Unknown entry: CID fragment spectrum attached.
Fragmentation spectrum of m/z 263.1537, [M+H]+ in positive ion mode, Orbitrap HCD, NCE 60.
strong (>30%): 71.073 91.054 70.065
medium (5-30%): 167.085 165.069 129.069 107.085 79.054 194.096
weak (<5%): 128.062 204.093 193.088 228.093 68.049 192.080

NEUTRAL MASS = 262.1470
PRECURSOR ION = C18H19N2+
FRAGMENTS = 167.085 C13H11+, 71.073 C4H9N+, 70.065 C4H8N+
DIAGNOSTIC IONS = 70.065 = pyrrolinium (proline/pyrrolidine immonium)
FORMULA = C18H18N2
RDBE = 11
GROUPS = secondary amine; nitrile; benzene ring; pyrrolidine
SMILES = N#CC(c1ccccc1)(c1ccccc1)C1CCNC1
